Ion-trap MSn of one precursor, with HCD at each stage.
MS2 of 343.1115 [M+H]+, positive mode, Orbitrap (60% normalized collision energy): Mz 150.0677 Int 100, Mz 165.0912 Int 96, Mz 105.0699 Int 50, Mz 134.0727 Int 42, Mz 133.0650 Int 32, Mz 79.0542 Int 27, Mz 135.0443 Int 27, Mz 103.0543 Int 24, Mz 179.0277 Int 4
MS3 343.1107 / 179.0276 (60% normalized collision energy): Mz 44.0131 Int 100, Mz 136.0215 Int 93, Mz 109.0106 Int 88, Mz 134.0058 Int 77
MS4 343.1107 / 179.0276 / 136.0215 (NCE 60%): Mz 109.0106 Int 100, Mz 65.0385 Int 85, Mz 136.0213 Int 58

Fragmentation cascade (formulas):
C18H19N2O3S+, minus C10H12O2 gives C8H7N2OS+, minus CHNO gives C7H6NS+
Formula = C18H18N2O3S
Smiles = COc1ccc(C(C)NC(=O)c2ccc3ncsc3c2)cc1OC
